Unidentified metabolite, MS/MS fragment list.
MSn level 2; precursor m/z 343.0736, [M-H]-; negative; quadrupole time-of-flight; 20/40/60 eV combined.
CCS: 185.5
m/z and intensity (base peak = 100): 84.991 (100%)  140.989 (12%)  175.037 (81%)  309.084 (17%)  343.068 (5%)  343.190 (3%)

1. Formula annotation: C15H15F3N2O2S
2. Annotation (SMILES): CCC(NC(=O)Cc1cccc(OC(F)(F)F)c1)c1nccs1
